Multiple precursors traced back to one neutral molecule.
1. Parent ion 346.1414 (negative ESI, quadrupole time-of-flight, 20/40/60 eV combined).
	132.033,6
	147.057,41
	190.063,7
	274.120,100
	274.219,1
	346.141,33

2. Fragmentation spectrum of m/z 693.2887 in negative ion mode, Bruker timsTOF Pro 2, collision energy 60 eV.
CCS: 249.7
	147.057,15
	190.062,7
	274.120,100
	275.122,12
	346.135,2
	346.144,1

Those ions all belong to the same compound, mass 347.1487 from 346.1414 as [M-H]-, 347.1480 from 693.2887 as [2M-H]-.
FORMULA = C17H21N3O5
FRAGMENTS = from the [2M-H]- precursor, 274.120 C14H16N3O3-; 190.062 C9H8N3O2-; 147.057 C8H7N2O-
SMILES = Cn1c(=O)[nH]c2ccc(C(=O)N(CCC(=O)O)CC3CCCO3)cc21
